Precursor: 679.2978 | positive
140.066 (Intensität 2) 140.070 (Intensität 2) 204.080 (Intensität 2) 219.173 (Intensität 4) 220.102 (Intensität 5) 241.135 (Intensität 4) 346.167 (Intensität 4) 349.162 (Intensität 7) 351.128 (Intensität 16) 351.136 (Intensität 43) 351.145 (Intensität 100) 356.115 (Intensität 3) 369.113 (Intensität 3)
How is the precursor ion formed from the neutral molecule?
[2M+Na]+
Which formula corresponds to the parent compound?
C17H20N4O3
Candidate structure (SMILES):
COC(=O)C1CCc2nnc(C(=O)Nc3ccc(C)c(C)c3)n2C1
Which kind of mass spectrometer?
Bruker timsTOF Pro 2
CE:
20/40/60 eV combined
CCS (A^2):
247.7
